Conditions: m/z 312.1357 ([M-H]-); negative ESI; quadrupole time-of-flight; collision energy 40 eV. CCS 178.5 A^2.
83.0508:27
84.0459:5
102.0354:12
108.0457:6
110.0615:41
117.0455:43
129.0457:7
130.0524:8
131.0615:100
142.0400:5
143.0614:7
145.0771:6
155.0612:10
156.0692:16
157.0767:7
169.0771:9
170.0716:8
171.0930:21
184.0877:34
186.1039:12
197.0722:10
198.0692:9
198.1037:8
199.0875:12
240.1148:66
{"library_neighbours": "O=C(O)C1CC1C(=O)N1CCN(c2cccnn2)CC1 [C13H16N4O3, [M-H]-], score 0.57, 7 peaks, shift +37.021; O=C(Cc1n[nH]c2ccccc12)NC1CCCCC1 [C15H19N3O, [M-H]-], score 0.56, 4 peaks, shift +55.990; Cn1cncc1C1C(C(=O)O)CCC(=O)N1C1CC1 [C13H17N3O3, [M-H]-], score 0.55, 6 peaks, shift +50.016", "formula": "C17H19N3O3", "precursor_ion": "C17H18N3O3-", "fragments": "240.1148 C14H14N3O-; 184.0877 C11H10N3-; 131.0615 C8H7N2-; 117.0455 C7H5N2-; 110.0615 C6H8NO-", "rdbe": "10", "smiles": "Cn1c(C2CCCN2C(=O)C2CC2C(=O)O)nc2ccccc21"}
